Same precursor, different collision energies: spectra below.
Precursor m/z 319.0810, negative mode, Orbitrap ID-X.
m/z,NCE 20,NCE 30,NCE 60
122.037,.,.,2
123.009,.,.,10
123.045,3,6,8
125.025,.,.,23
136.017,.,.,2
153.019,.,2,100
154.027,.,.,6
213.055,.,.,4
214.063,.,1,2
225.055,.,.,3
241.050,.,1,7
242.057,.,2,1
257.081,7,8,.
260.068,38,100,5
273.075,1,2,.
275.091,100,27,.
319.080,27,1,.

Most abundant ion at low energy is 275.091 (C15H15O5-); at high energy it is 153.019 (C7H5O4-).
{"adduct": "[M-H]-", "fragments": "275.091 C15H15O5-, 260.068 C14H12O5-, 153.019 C7H5O4-, 125.025 C6H5O3-", "formula": "C16H16O7", "class": "Benzene and substituted derivatives / Diphenylethers", "smiles": "COc1cc(O)c(Oc2cc(C)cc(O)c2C(=O)O)c(CO)c1", "name": "barceloneic acid A"}
